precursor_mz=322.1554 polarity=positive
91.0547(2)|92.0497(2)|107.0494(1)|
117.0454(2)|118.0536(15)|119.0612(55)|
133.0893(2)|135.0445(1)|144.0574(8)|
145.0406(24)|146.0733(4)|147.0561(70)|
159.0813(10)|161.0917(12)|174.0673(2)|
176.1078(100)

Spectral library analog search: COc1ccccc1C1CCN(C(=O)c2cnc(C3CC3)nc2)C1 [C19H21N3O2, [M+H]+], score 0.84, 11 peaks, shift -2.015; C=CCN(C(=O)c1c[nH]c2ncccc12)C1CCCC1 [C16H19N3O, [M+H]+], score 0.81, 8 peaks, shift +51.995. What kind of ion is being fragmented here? [M+H]+. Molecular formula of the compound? C19H19N3O2. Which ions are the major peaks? 176.1078 C11H14NO+, 159.0813 C11H11O+, 147.0561 C8H7N2O+, 146.0733 C8H8N3+, 145.0406 C8H5N2O+, 144.0574 C8H6N3+, 119.0612 C7H7N2+, 118.0536 C7H6N2+. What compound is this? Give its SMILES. C1CC(c2ccc(OC)cc2)N(C(=O)c2c[nH]c3ncccc23)C1. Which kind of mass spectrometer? Bruker timsTOF Pro 2. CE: 40 eV. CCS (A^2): 182.1.
